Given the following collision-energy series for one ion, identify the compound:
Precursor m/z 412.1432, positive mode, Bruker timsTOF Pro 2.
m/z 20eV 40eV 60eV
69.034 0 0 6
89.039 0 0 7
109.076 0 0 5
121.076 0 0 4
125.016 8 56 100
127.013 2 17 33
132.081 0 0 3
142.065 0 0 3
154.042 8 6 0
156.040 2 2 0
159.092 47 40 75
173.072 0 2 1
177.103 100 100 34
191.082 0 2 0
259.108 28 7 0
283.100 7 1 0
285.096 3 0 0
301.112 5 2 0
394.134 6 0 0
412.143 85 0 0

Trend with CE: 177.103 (C10H13N2O+) dominant early, 125.016 (C7H6Cl+) dominant late.
{"adduct": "[M+H]+", "fragments": "259.108 C14H15N2O3+; 177.103 C10H13N2O+; 159.092 C10H11N2+; 125.016 C7H6Cl+", "formula": "C22H22ClN3O3", "smiles": "C1CC(=O)N(c2ccccc2NC(=O)C2CC(=O)N(Cc3ccccc3Cl)C2)C1"}
